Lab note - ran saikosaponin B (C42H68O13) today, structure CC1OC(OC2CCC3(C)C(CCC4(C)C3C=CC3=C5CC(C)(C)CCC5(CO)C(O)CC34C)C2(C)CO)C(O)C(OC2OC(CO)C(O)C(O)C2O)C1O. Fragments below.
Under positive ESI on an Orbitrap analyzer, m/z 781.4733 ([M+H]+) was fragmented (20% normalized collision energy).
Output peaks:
    75.0434(8)
    85.0277(5)
    145.0489(5)
    193.1580(6)
    379.2989(5)
    389.3203(5)
    397.3091(6)
    407.3308(20)
    419.3302(17)
    425.3403(7)
    437.3407(48)
    455.3516(100)
